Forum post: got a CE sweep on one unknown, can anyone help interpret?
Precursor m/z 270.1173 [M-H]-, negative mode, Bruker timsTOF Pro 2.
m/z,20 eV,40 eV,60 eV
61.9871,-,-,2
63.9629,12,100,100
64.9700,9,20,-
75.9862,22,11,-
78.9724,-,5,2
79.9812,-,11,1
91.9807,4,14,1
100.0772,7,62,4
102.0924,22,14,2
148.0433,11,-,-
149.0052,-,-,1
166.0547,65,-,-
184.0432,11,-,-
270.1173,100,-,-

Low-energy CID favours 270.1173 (C13H20NO3S-), whereas high-energy CID favours 63.9629 (O2S-).
Note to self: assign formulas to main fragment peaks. 184.0432 C8H10NO2S-, 166.0547 C5H12NO3S-, 148.0433 C5H10NO2S-, 102.0924 C5H12NO-, 100.0772 C5H10NO-, 91.9807 CH2NO2S-, 79.9812 H2NO2S-, 75.9862 CH2NOS-. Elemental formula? C13H21NO3S. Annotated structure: c1ccc(CS(=O)(=O)NCC(O)CCC)c(C)c1.
